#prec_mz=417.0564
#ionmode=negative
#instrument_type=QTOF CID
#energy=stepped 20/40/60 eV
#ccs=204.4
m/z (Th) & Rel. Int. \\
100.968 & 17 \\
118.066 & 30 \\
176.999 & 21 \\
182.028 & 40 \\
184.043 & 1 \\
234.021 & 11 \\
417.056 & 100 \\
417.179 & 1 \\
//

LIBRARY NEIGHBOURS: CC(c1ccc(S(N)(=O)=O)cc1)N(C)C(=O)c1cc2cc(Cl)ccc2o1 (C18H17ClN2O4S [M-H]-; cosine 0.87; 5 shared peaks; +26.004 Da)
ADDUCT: [M-H]-
NEUTRAL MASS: 418.0633
CANDIDATE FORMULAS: C17H17F3N2O3S2 (+1.0 ppm), C15H11FN8O4S (+6.9 ppm), C20H6N10O2 (-9.2 ppm); 299 CHNOPSFCl formulas within 10 ppm
FORMULA: C17H17F3N2O3S2
FRAGMENTS: 234.021 C9H7F3NOS-, 182.028 C8H8NO2S-, 118.066 C8H8N-, 100.968 CF3S-
SMILES: CC(c1ccc(S(N)(=O)=O)cc1)N(C)C(=O)c1ccc(SC(F)(F)F)cc1
NAME: N-methyl-N-[1-(4-sulfamoylphenyl)ethyl]-4-[(trifluoromethyl)sulfanyl]benzamide
